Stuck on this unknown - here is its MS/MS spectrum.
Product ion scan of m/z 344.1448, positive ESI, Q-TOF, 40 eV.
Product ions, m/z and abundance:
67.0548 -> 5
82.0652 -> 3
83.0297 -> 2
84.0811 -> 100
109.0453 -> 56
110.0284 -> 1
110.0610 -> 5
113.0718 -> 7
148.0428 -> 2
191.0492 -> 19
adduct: [M+H]+
precursor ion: C15H23FN3O3S+
formula: C15H22FN3O3S
rdbe: 6
groups: sulfonamide; urea; benzene ring; piperidine; aryl fluoride
smiles: S(C)(=O)(=O)N(C)C1CCN(C(=O)NCc2ccc(F)cc2)CC1
